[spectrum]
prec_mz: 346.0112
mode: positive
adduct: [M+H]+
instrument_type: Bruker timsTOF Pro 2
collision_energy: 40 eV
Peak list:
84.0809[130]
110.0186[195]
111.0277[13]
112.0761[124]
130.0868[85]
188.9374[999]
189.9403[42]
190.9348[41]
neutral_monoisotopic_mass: 345.0034. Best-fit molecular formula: C13H16BrNO3S. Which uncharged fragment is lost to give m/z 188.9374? C7H11NO3. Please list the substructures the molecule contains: carboxylic acid; amide; piperidine; thiophene; aryl bromide. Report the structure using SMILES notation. CC(C(=O)N1CCCC(C(=O)O)C1)c1ccc(Br)s1.
